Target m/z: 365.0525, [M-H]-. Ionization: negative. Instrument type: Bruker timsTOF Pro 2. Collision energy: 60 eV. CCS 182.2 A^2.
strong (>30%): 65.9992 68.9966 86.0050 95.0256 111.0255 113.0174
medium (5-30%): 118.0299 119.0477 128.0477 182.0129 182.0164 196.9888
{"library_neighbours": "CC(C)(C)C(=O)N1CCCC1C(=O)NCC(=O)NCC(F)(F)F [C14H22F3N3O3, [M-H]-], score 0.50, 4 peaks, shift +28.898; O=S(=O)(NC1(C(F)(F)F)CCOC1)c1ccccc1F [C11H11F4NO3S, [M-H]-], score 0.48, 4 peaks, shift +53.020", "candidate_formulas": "C14H14ClF3N2O4 (+1.0 ppm), C12H12Cl2N10 (-7.0 ppm), C11H18ClF3N2O4S (-8.2 ppm); 161 CHNOPSFCl formulas within 10 ppm", "formula": "C14H14ClF3N2O4", "smiles": "O=C(CNC(=O)c1cc(Cl)c2c(c1)OCCCO2)NCC(F)(F)F"}
